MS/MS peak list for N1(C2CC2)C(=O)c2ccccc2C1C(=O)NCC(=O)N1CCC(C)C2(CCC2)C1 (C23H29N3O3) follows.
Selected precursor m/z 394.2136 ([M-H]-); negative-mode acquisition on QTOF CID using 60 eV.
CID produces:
faint [<5%]: 116.050 [C8H6N-] | moderate [5-30%]: 102.036 [C7H4N-], 131.038 [C8H5NO-], 144.046 [C9H6NO-] | intense [>30%]: 132.045 [C8H6NO-], 172.077 [C11H10NO-]
Collision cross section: 195.1
